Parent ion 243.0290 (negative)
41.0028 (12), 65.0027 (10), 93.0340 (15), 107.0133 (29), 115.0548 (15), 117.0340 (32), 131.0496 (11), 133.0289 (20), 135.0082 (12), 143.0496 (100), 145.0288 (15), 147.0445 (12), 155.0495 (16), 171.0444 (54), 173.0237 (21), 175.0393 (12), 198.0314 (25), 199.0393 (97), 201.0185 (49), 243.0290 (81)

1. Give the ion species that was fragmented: [M-H]-
2. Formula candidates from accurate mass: C8H9ClN4O3 (-0.2 ppm), C6H11ClF2N4S (+0.7 ppm), C14H9FOS (+1.9 ppm), C11H10F2O2S (-2.8 ppm), C13H8O5 (-3.7 ppm); 12 CHNOPSFCl formulas within 5 ppm
3. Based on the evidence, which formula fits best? C13H8O5
4. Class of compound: Organoheterocyclic compounds > Benzopyrans
5. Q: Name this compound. Gentisein
6. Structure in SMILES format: O=c1c2cc(O)ccc2oc2cc(O)cc(O)c12
7. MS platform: Orbitrap ID-X
8. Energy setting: 60% (normalized)
